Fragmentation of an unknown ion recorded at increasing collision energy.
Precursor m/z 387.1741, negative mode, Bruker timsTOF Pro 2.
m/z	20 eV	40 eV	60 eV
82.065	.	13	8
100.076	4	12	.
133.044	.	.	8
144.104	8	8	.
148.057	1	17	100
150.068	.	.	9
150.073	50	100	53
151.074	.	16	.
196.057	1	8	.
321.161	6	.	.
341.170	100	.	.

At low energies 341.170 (C17H23F2N2O3-) dominates the spectrum; 148.057 (C9H7FN-) does so at high energies.
Question: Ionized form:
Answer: [M+HCOO]-
Question: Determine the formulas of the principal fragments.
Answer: 341.170 C17H23F2N2O3-; 150.073 C9H9FN-; 148.057 C9H7FN-; 100.076 C5H10NO-; 82.065 C5H8N-
Question: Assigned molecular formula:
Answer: C17H24F2N2O3
Question: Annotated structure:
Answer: CC(O)CC1COCCN1C(=O)NCC(C)c1ccc(F)cc1F
Question: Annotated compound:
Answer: N-[2-(2,4-difluorophenyl)propyl]-3-(2-hydroxypropyl)morpholine-4-carboxamide
